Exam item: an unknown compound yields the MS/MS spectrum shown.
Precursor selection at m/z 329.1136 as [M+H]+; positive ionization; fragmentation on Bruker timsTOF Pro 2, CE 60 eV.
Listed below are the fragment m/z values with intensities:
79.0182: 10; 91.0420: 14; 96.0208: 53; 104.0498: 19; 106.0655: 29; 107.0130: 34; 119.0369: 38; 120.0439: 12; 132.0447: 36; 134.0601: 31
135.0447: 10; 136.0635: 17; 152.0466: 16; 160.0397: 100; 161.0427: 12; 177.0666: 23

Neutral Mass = 328.1059
Precursor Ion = C17H17N2O5+
Fragments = 160.0397 C9H6NO2+; 132.0447 C8H6NO+; 119.0369 C7H5NO+; 107.0130 C6H3O2+; 96.0208 C5H4O2+
Formula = C17H16N2O5
Smiles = NC(=O)c1ccc(NC(=O)COc2ccc3c(c2)OCCO3)cc1
